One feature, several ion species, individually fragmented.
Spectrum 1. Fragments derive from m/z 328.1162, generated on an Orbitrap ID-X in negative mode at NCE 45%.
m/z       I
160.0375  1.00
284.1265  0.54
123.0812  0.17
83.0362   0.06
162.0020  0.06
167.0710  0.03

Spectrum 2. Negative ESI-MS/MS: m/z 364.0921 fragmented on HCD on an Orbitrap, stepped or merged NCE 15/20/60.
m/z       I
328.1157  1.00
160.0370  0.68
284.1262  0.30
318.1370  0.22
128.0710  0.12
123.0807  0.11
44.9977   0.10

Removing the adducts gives 329.1235 from 328.1162 as [M-H]-, 329.1227 from 364.0921 as [M+Cl]-.
formula	C16H18F3NO3
fragments	from the [M-H]- precursor, 284.1265 C15H17F3NO-; 160.0375 C7H5F3N-; 123.0812 C8H11O-
smiles	O=C(O)CC1(CC(=O)Nc2ccc(C(F)(F)F)cc2)CCCC1
